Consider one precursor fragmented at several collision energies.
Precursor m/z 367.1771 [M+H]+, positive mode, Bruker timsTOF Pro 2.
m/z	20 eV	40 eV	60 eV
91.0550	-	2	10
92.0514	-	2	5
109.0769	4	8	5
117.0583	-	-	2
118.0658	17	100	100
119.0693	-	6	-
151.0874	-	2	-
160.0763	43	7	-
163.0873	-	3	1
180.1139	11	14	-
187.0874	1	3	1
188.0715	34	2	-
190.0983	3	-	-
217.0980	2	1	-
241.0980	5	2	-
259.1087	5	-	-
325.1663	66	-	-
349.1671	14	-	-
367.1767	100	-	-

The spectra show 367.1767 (C20H23N4O3+) as the strongest signal at low energy, with 118.0658 (C8H8N+) taking its place at high energy.
{"formula": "C20H22N4O3", "name": "3-{[(2S)-1-acetyl-2,3-dihydro-1H-indol-2-yl]formamido}-N-[(pyridin-3-yl)methyl]propanamide", "smiles": "CC(=O)N1c2ccccc2CC1C(=O)NCCC(=O)NCc1cccnc1"}
